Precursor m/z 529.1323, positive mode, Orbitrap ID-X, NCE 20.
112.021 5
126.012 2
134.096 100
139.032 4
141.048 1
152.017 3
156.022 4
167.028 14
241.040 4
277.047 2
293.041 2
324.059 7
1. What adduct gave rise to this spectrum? [M]+
2. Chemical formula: C23H25N6O5S2+
3. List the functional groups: carboxylic acid, amide, lactam, thioether, pyridine, thiazole
4. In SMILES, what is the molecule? c1ccc2c([n+]1CC1=C(C(=O)O)N3C(=O)C(NC(=O)C(=NOC)c4csc(N)n4)C3SC1)CCCC2
5. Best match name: Cefquinome
